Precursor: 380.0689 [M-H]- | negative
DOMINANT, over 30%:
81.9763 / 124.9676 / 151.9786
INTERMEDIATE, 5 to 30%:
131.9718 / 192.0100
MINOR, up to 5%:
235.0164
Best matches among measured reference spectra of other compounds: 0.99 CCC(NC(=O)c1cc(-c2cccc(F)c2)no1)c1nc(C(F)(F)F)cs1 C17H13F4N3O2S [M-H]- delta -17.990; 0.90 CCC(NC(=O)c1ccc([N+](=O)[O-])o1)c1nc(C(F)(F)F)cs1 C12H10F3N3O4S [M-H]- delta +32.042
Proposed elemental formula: C17H14F3N3O2S
In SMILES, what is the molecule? CCC(NC(=O)c1cc(-c2ccccc2)no1)c1nc(C(F)(F)F)cs1
MS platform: Bruker timsTOF Pro 2
Which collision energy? 40 eV
CCS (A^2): 190.8
